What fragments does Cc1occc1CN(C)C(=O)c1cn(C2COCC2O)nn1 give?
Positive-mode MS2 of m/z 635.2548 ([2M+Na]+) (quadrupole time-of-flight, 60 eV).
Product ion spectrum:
strong (>30%): 161.0965 329.1222
weak (<5%): 112.0864
Ion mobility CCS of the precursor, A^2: 257.5
